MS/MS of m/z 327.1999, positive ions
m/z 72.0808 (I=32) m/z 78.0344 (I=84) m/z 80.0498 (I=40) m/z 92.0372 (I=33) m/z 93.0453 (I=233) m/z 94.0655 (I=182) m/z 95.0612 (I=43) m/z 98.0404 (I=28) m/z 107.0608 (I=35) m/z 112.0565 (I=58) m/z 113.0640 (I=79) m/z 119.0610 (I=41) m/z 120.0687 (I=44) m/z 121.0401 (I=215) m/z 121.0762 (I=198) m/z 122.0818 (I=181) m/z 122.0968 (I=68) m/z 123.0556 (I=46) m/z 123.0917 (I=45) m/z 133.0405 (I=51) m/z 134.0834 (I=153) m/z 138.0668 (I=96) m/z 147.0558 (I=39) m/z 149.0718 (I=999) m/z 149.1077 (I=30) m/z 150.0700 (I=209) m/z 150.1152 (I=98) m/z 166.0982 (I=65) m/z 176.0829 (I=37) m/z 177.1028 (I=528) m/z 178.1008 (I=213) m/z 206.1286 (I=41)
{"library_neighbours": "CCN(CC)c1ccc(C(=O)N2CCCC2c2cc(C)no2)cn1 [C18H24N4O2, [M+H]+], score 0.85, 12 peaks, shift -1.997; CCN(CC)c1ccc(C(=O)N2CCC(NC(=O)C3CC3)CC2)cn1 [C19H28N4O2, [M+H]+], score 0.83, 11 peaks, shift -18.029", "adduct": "[M+H]+", "candidate_formulas": "C15H31FO4S (-0.3 ppm), C18H28ClFN2 (+0.4 ppm), C16H24F2N4O (+2.5 ppm), C16H32F2S2 (+3.9 ppm), C9H27N8O3P (-5.4 ppm); 25 CHNOPSFCl formulas within 10 ppm", "formula": "C16H24F2N4O", "fragments": "177.1028 C10H13N2O+; 149.0718 C8H9N2O+; 121.0762 C7H9N2+; 121.0401 C6H5N2O+; 94.0655 C6H8N+", "smiles": "CCN(CC)c1ccc(C(=O)NCC2CCNCC2(F)F)cn1", "instrument": "Bruker timsTOF Pro 2", "collision_energy": "60 eV", "ccs": "185.1"}
